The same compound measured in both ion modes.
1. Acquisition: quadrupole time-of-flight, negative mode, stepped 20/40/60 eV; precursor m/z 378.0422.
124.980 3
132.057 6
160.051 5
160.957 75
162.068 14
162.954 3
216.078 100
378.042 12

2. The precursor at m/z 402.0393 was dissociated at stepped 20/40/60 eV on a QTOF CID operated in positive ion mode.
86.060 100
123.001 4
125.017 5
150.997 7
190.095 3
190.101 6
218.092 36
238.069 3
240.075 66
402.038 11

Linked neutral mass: 379.0495 from 378.0422 as [M-H]-; 379.0501 from 402.0393 as [M+Na]+
formula: C17H15Cl2N3O3
fragments: from the [M+Na]+ precursor, 240.075 C11H11N3NaO2+, 218.092 C11H12N3O2+, 190.095 C8H13N3NaO+, 123.001 C7H4Cl+, 86.060 C4H8NO+
smiles: Cc1ccnc2c1NC(=O)CN2C(=O)C(C)Oc1cccc(Cl)c1Cl
name: 4-[2-(2,3-dichlorophenoxy)propanoyl]-8-methyl-1H,2H,3H,4H-pyrido[2,3-b]pyrazin-2-one
